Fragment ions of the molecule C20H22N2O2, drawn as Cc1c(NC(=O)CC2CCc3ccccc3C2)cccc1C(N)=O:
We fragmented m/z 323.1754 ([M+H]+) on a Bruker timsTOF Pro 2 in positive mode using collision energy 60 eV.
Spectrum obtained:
above 30% of base peak: m/z 91.055 [C7H7+]	128.063 [C10H8+]	129.070 [C10H9+]
5-30%: m/z 93.058 [C6H7N+]	106.066 [C7H8N+]	108.081 [C7H10N+]	115.055 [C9H7+]	117.070 [C9H9+]	127.055 [C10H7+]	131.086 [C10H11+]
below 5%: m/z 77.039 [C6H5+]	79.055 [C6H7+]	105.071 [C8H9+]	116.062 [C9H8+]	134.061 [C8H8NO+]	145.101 [C11H13+]
Collision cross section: 179.1
